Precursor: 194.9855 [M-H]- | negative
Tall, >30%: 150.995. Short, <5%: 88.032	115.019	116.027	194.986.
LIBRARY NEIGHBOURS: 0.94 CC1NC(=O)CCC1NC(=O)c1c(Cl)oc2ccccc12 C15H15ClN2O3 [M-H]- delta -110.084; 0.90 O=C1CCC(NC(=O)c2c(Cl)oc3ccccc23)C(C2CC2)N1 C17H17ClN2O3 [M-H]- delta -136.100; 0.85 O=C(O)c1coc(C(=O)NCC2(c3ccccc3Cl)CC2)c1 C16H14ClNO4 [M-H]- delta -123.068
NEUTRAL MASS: 195.9927
CANDIDATE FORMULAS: C9H5ClO3 (+0.3 ppm), C8H5O4P (+1.2 ppm), C7H7ClF2S (+1.4 ppm), C5H6FO5P (-4.7 ppm), C5H3F3N2OS (+4.9 ppm); 6 CHNOPSFCl formulas within 5 ppm
FORMULA: C9H5ClO3
PRECURSOR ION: C9H4ClO3-
FRAGMENTS: 150.995 C8H4ClO-
SMILES: O=C(O)c1oc2ccccc2c1Cl
NAME: 3-Chlorobenzofuran-2-carboxylic acid
INSTRUMENT: Orbitrap ID-X, MSn scans merged into one pseudo-MS2
COLLISION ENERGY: stepped or merged NCE 15/20/40/60
